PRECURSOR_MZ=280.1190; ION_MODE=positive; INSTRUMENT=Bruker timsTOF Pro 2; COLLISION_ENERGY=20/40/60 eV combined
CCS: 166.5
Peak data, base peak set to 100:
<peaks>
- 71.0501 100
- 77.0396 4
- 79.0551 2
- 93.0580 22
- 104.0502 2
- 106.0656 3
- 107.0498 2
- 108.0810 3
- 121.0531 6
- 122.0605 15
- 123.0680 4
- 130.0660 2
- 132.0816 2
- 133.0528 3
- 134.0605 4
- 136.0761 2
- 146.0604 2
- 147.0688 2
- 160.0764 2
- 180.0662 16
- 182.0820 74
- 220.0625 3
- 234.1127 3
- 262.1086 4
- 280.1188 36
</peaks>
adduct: [M+H]+
fragments: 182.0820 C9H12NO3+, 180.0662 C9H10NO3+, 122.0605 C7H8NO+, 93.0580 C6H7N+, 71.0501 C4H7O+
diagnostic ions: 77.0396 = phenyl
formula: C14H17NO5
groups: carboxylic acid, amide, benzene ring
smiles: Cc1cc(OCC(=O)O)ccc1NC(=O)C1CCCO1
